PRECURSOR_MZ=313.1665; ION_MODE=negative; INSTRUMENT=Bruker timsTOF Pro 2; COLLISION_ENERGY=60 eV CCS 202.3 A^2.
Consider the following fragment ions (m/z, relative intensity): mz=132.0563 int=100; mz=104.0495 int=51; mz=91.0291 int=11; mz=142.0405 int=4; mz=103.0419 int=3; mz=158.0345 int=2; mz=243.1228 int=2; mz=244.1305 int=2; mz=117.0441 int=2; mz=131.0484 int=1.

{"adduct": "[M-H]-", "formula": "C17H22N4O2", "smiles": "CCCC(=O)N1CCCCC1C(=O)Nc1ccc2c[nH]nc2c1"}
